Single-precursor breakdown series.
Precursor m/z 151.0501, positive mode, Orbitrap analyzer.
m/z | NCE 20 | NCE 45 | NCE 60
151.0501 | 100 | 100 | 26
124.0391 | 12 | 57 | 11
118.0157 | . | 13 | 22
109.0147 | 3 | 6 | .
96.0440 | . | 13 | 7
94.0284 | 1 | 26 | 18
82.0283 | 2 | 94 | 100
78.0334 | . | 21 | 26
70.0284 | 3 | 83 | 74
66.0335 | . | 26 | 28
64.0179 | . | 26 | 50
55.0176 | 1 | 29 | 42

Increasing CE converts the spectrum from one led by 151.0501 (C7H7N2O2+) to one led by 82.0283 (C4H4NO+).
How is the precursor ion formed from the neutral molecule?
[M+H]+
Which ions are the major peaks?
124.0391 C6H6NO2+; 118.0157 C6H2N2O+; 96.0440 C5H6NO+; 94.0284 C5H4NO+; 82.0283 C4H4NO+; 78.0334 C5H4N+; 66.0335 C4H4N+; 64.0179 C4H2N+
Molecular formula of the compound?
C7H6N2O2
What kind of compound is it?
Organoheterocyclic compounds > Pyridines and derivatives
What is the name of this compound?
3-Pyridinecarbonitrile, 1,2-dihydro-4-methoxy-2-oxo-
Molecular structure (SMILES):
COc1cc[nH]c(=O)c1C#N
Which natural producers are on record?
Ricinus communis
